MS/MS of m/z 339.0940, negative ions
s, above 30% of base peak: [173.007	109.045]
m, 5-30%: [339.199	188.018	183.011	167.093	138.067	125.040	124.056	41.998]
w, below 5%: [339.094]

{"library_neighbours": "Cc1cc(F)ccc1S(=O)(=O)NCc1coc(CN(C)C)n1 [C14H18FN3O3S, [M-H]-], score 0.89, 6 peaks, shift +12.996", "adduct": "[M-H]-", "neutral_mass": "340.1005", "candidate_formulas": "C14H17FN4O3S (+2.2 ppm), C12H19F3N4S2 (+2.8 ppm), C20H18FO2P (-4.6 ppm); 44 CHNOPSFCl formulas within 5 ppm", "formula": "C14H17FN4O3S", "fragments": "167.093 C7H11N4O-; 138.067 C6H8N3O-; 109.045 C7H6F-; 41.998 CNO-", "smiles": "Cc1cc(F)cc(S(=O)(=O)N2CCCC(c3n[nH]c(=O)[nH]3)C2)c1", "instrument": "Orbitrap ID-X", "collision_energy": "NCE 45"}
